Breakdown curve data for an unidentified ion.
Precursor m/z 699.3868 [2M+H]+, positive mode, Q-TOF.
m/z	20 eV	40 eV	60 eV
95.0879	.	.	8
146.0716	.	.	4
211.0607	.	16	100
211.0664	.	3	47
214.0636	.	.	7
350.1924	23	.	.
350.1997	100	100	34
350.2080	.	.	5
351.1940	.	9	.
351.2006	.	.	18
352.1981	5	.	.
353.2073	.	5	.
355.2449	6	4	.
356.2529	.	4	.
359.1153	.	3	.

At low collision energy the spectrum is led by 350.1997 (C20H24N5O+); at high energy, 211.0607 (C11H7N4O+) takes over.
Q: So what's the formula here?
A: C20H23N5O
Q: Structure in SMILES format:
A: N#Cc1cnn(-c2ccc(C(=O)N3CCCC3C3CCCC3)cc2)c1N
Q: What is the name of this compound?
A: 5-amino-1-[4-(2-cyclopentylpyrrolidine-1-carbonyl)phenyl]-1H-pyrazole-4-carbonitrile
